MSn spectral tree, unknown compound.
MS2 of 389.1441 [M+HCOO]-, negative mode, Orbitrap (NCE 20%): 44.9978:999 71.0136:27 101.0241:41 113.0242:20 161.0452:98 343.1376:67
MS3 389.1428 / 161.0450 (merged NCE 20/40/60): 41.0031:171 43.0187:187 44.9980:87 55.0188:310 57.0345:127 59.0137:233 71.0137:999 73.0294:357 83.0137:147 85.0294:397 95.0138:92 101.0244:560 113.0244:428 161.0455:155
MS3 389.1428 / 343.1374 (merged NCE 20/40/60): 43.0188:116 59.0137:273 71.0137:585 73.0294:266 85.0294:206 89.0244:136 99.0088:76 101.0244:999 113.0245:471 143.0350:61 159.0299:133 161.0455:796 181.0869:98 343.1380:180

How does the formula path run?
C17H25O10-, minus C11H16O5 gives C6H9O5-
C17H25O10-, minus CH2O2 gives C16H23O8-
formula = C16H24O8
smiles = COc1ccc(C(OC2OC(CO)C(O)C(O)C2O)C(C)O)cc1
